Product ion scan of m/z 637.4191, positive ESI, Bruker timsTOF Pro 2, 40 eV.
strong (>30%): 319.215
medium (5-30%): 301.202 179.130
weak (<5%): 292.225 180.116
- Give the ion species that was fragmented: [2M+H]+
- Elemental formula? C17H26N4O2
- What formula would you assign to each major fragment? 319.215 C17H27N4O2+; 301.202 C17H25N4O+; 179.130 C9H15N4+
- Annotation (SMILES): Cn1cnnc1C1CC(O)C(CNC(=O)C(C2CC2)C2CC2)C1
- What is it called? 2,2-dicyclopropyl-N-{[(1R,2R,4S)-2-hydroxy-4-(4-methyl-4H-1,2,4-triazol-3-yl)cyclopentyl]methyl}acetamide
